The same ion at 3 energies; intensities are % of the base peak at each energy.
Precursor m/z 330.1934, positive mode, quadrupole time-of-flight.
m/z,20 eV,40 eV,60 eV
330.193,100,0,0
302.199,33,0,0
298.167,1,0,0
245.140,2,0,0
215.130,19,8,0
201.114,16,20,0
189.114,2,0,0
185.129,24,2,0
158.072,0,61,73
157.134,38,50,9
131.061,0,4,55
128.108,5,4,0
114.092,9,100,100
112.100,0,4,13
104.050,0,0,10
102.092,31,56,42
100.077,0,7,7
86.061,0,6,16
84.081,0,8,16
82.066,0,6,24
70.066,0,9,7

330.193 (C17H24N5O2+) rules the low-energy spectrum, and 114.092 (C6H12NO+) rules the high-energy one.
Question: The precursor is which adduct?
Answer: [M+H]+
Question: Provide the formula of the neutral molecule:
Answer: C17H23N5O2
Question: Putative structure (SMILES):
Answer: COCCN1CCCN(Cc2ncnn2-c2ccccc2)CC1=O
